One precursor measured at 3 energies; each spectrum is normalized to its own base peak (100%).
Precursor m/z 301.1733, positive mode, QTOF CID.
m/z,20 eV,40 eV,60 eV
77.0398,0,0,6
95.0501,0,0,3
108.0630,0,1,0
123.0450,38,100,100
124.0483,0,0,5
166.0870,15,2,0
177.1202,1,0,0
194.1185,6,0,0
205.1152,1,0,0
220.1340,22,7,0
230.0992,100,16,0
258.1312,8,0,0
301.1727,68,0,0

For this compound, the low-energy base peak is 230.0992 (C11H14F2NO2+) and the high-energy base peak is 123.0450 (C7H7O2+).
{"adduct": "[M+H]+", "fragments": "230.0992 C11H14F2NO2+; 220.1340 C13H18NO2+; 166.0870 C9H12NO2+; 123.0450 C7H7O2+", "formula": "C15H22F2N2O2", "smiles": "C1CN(CC(F)F)C(CC)CN1C(=O)c1occ(C)c1C", "name": "1-(2,2-difluoroethyl)-4-(3,4-dimethylfuran-2-carbonyl)-2-ethylpiperazine"}
